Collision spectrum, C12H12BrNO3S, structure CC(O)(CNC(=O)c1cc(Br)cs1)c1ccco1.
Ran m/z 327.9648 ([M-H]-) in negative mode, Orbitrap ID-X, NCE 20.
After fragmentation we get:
s over 30%	41.9980 [CNO-], 160.9056 [C4H2BrS-], 166.0500 [C8H8NO3-], 327.9638 [C12H11BrNO3S-]
m 5 to 30%	259.9375 [C8H7BrNO2S-]
w up to 5%	84.0448 [C4H6NO-], 98.0241 [C4H4NO2-]
